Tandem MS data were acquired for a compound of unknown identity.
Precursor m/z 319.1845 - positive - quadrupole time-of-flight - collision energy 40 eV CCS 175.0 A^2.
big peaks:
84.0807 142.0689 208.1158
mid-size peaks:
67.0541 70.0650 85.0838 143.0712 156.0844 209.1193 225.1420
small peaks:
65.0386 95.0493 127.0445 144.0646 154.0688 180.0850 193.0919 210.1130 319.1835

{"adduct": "[M+H]+", "fragments": "208.1158 C12H18NS+, 142.0689 C7H12NS+, 84.0807 C5H10N+, 70.0650 C4H8N+, 67.0541 C5H7+", "formula": "C18H26N2OS", "smiles": "CC(C)(C)c1csc(C2CCCCN2C(=O)C2CC=CC2)n1", "name": "2-(4-tert-butyl-1,3-thiazol-2-yl)-1-(cyclopent-3-ene-1-carbonyl)piperidine"}
